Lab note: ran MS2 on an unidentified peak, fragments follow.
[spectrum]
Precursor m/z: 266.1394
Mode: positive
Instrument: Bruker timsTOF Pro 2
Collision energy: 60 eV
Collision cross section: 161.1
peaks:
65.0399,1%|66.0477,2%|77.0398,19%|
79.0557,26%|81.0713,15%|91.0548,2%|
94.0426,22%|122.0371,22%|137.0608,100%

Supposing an [M+H]+ ion, M works out to 266.1394 - 1.0073 = 265.1321 Da.
My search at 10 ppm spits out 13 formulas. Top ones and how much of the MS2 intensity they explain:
C11H20FNO5 -1.6 ppm, 99%
C14H19NO4 +2.7 ppm, 100%
C7H16FN7O3 +8.5 ppm, 99%
C14H19NO4 explains the most fragment signal, so it is taken as the formula (+2.7 ppm, 6 rings plus double bonds).
The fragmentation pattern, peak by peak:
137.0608 C8H9O2+, loss of C6H11NO2
122.0371 C7H6O2+, loss of C7H14NO2
94.0426 C6H6O+, loss of C8H14NO3
81.0713 C6H9+, loss of C8H11NO4
79.0557 C6H7+, loss of C8H13NO4
77.0398 C6H5+, loss of C8H15NO4
Fragments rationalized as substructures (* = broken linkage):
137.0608 *C(=O)c1oc(CC)cc1C
ID: c1(CC)cc(C)c(C(=O)N2CCC(C)(C(=O)O)C2)o1  FORMULA: C14H19NO4
